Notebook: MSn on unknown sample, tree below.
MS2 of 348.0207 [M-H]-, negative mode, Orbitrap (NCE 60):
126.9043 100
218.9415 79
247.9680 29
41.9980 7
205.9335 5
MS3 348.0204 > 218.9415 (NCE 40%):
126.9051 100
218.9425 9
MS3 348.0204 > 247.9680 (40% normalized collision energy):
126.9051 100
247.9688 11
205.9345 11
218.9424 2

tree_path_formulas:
C11H15IN3O2- -(C6H11NO2)-> C5H4IN2-
C11H15IN3O2- -(C5H8O2)-> C6H7IN3-
1. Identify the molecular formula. C11H16IN3O2
2. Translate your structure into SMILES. CC(C)(C)OC(=O)N1CCc2nc(I)[nH]c2C1
